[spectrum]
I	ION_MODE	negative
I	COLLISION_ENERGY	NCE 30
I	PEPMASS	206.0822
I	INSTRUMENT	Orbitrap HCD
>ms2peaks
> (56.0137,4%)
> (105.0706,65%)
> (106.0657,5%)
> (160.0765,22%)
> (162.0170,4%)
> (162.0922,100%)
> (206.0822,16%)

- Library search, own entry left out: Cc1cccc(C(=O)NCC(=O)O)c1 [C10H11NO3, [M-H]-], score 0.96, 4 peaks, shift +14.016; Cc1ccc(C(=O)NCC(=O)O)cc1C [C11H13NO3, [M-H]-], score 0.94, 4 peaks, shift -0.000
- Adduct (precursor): [M-H]-
- So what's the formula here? C11H13NO3
- For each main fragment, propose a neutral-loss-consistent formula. 162.0922 C10H12NO-, 160.0765 C10H10NO-, 106.0657 C7H8N-, 105.0706 C8H9-, 56.0137 C2H2NO-
- Which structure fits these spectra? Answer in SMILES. Cc1cc(C)cc(C(=O)NCC(=O)O)c1
- What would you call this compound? 3,5-dimethylbenzoic acid glycine
